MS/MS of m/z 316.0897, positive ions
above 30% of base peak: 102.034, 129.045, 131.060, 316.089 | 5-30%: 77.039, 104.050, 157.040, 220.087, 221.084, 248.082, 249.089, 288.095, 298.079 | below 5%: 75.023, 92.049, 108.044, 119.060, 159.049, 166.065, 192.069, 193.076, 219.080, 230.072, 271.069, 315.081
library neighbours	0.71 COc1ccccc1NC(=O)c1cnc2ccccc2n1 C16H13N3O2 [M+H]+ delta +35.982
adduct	[M+H]+
neutral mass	315.0819
formula	C16H11F2N3O2
groups	amide, benzene ring
smiles	O=C(Nc1ccc(OC(F)F)cc1)c1cnc2ccccc2n1
name	N-[4-(difluoromethoxy)phenyl]quinoxaline-2-carboxamide
instrument	Bruker timsTOF Pro 2
collision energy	20/40/60 eV combined
ccs	177.9
